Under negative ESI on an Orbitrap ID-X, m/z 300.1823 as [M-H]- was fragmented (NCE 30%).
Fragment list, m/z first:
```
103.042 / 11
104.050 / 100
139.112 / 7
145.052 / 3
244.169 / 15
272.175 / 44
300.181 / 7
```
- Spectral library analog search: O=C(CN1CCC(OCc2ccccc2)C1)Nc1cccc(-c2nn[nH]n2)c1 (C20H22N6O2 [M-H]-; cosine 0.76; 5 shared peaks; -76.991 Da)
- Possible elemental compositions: C15H27NO5 (+2.2 ppm), C16H23N5O (-2.3 ppm), C8H25ClFN9 (-3.2 ppm); 5 CHNOPSFCl formulas within 5 ppm
- Chemical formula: C16H23N5O
- m/z 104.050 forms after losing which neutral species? C9H16N4O
- Top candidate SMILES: CC(CC(=O)Nc1ccccc1-c1nn[nH]n1)CC(C)(C)C
- Name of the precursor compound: 3,5,5-trimethyl-N-[2-(1H-tetraazol-5-yl)phenyl]hexanamide
